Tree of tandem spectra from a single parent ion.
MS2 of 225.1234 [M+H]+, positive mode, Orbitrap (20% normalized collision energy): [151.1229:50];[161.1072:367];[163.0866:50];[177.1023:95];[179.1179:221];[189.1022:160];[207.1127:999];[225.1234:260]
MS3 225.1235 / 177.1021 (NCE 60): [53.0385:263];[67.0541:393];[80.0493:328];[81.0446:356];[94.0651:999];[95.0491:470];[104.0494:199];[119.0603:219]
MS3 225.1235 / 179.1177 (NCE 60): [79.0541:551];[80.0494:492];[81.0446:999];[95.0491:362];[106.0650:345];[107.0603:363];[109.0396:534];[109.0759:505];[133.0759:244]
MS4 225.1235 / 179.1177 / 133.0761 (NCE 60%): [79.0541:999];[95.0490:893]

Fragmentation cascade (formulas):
C11H17N2O3+, minus CH4O2 gives C10H13N2O+
C11H17N2O3+, minus CH2O2 gives C10H15N2O+, minus C2H6O gives C8H9N2+
{"formula": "C11H16N2O3", "name": "1-ethyl-3-(oxan-4-yl)-1H-pyrazole-4-carboxylic acid", "smiles": "CCn1cc(C(=O)O)c(C2CCOCC2)n1"}
